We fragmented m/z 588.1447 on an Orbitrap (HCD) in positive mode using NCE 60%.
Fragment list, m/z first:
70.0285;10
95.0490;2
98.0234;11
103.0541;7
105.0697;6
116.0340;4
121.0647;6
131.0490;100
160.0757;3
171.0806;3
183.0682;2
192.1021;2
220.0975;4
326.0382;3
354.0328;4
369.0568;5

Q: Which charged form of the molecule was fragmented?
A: [M+H]+
Q: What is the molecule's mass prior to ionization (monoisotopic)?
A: 587.1379
Q: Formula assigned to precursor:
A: C32H28Cl2N3O4+
Q: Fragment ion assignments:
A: 220.0975 C12H14NO3+, 131.0490 C9H7O+, 116.0340 C4H6NO3+, 105.0697 C8H9+, 103.0541 C8H7+, 98.0234 C4H4NO2+, 70.0285 C3H4NO+
Q: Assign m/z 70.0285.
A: C3H4NO+
Q: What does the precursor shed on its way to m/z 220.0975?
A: C20H14Cl2N2O
Q: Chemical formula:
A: C32H27Cl2N3O4
Q: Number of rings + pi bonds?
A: 20
Q: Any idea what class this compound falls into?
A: Organoheterocyclic compounds > Azoles > Pyrazoles
Q: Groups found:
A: carboxylic acid; amide; methoxy; benzene ring; pyrazole; aryl chloride
Q: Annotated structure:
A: COc1ccc2cc(-c3cc(-c4cc(Cl)cc(Cl)c4)nn3C(C)c3ccc(C(=O)NCCC(=O)O)cc3)ccc2c1
